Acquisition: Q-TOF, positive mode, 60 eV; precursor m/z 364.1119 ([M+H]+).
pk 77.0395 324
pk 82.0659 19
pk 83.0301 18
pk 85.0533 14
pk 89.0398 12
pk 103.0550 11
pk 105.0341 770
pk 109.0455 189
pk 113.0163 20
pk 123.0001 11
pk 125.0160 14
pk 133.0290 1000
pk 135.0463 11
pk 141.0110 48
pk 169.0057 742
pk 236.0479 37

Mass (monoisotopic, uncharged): 363.1037. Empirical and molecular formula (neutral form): C19H19ClFNO3. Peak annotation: 109.0455 C7H6F+. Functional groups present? carboxylic acid, alcohol, tertiary amine, benzene ring, pyrrolidine, aryl fluoride, aryl chloride. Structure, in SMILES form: O=C(O)c1cccc(CN2CCC(O)(Cc3ccc(F)cc3)C2)c1Cl.
